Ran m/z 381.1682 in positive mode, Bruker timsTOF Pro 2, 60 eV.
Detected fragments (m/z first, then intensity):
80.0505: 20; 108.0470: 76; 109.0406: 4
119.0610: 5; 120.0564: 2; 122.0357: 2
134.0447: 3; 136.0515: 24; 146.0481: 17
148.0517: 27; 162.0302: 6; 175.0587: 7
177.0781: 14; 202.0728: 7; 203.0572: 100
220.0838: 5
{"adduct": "[M+H]+", "neutral_mass": "380.1597", "precursor_ion": "C19H21N6O3+", "formula": "C19H20N6O3", "groups": "amide; pyridine; pyrazole", "smiles": "Cc1c(C(=O)NCc2ccc(OCC3CC3)nc2)cnn1-c1ccc(=O)[nH]n1"}
